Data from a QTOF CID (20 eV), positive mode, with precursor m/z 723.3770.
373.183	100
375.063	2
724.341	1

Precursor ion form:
[2M+Na]+
Formula:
C15H25F3N4O2
